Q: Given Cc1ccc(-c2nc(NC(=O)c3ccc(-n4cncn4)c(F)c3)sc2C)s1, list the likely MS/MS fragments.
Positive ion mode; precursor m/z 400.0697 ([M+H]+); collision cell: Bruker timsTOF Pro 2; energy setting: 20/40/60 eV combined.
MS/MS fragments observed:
108.0251, 418 <C6H3FN+>
135.0333, 59
136.0235, 202
163.0309, 465
190.0419, 940 <C9H5FN3O+>
194.0097, 21 <C9H8NS2+>
212.0207, 26
382.0598, 73 <C18H13FN5S2+>
400.0711, 1000 <C18H15FN5OS2+>
Collision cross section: 198.4
